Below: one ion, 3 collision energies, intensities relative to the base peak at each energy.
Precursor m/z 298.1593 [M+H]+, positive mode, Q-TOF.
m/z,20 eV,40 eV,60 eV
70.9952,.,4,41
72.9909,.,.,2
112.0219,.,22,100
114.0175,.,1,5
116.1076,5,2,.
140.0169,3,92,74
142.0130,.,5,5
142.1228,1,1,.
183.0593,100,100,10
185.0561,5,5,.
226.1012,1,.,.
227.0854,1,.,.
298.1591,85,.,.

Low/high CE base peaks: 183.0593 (C8H11N2OS+) / 112.0219 (C5H6NS+).
Formula	C14H23N3O2S
Smiles	Cc1nc(C)c(C(=O)NCCN2CCOC(C)(C)C2)s1
